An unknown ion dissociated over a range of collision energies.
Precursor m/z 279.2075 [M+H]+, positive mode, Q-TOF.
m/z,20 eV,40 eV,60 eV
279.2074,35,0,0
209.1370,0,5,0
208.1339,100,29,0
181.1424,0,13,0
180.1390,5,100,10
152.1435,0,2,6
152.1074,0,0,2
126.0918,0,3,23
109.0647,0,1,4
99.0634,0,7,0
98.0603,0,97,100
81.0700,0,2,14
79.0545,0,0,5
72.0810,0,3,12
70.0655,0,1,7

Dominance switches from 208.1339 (C12H18NO2+) to 98.0603 (C5H8NO+) across the collision energy range.
{"fragments": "208.1339 C12H18NO2+, 180.1390 C11H18NO+, 126.0918 C7H12NO+, 98.0603 C5H8NO+, 81.0700 C6H9+, 72.0810 C4H10N+", "formula": "C16H26N2O2", "smiles": "O=C(C1CCC(C(=O)N2CCCC2)CC1)N1CCCC1"}
